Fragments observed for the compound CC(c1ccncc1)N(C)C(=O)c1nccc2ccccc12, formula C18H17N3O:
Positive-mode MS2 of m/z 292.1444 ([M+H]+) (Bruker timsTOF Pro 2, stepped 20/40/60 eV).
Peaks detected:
m/z|rel_int|ion
121.077|1.000|C7H9N2+
136.100|0.529|C8H12N2+
292.145|0.359|C18H18N3O+
80.050|0.087|C5H6N+
94.065|0.073|C6H8N+
187.087|0.068|C11H11N2O+
128.050|0.063|C9H6N+
106.066|0.041|C7H8N+
CCS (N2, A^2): 172.6
